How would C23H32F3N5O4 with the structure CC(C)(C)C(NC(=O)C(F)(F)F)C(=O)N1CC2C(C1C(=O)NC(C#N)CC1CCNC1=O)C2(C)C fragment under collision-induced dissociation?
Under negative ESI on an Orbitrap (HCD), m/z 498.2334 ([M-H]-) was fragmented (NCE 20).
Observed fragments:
#1 208.058[0.061]
#2 249.160[0.209]
#3 262.155[0.099]
#4 289.166[0.084]
#5 401.218[0.035]
#6 471.221[1.000]
#7 498.231[0.488]
